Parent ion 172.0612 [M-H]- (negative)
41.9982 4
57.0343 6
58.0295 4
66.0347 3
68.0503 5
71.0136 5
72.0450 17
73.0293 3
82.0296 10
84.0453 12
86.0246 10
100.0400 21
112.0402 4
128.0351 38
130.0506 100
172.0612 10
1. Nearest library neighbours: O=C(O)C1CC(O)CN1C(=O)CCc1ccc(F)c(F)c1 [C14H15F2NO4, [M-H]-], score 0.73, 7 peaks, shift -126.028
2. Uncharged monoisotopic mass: 173.0688
3. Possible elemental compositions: C7H11NO4 (-1.9 ppm)
4. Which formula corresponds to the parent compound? C7H11NO4
5. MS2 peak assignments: 130.0506 C5H8NO3-; 128.0351 C5H6NO3-; 100.0400 C4H6NO2-; 84.0453 C4H6NO-; 72.0450 C3H6NO-
6. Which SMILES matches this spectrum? C1C(O)CC(C(=O)O)N1C(C)=O
7. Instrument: Orbitrap ID-X, MSn scans merged into one pseudo-MS2
8. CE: NCE 20/30/40/60 merged
